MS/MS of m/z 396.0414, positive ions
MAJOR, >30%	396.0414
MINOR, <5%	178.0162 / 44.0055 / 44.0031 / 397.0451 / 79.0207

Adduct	[M+H]+
Formula	C19H11Cl2N5O
Name	STING Agonist 1a
Smiles	COc1ccc2nc(Cl)c(-c3nnc4c(Cl)nc5ccccc5n34)cc2c1
Instrument	Orbitrap ID-X
Collision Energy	20% (normalized)
